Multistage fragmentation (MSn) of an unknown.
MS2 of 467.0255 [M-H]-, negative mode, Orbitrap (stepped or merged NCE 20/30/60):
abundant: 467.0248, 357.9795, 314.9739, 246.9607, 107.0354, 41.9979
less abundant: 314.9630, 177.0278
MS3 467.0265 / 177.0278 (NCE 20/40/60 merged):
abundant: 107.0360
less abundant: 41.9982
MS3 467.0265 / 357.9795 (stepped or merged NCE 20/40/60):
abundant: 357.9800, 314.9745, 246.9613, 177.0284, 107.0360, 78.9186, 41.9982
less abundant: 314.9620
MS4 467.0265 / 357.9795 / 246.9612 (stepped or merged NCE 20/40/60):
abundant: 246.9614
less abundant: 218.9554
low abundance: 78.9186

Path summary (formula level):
C20H13BrFN6O2-, minus C7H6F gives C13H7BrN6O2-
formula	C20H14BrFN6O2
smiles	Cn1c(=O)[nH]c(=O)c2c1n1c(-c3ccc(Br)cc3)nnc1n2Cc1ccc(F)cc1
